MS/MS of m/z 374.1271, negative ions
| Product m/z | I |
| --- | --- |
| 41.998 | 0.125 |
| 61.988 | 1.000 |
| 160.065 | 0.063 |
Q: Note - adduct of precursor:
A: [M+Cl]-
Q: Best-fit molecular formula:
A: C19H21N3O3
Q: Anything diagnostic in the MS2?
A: 41.998 = cyanate
Q: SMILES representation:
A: CN1C(=O)CCc2cc(NC(=O)NCC(O)c3ccccc3)ccc21
Q: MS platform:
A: Orbitrap ID-X
Q: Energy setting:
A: 60% (normalized)
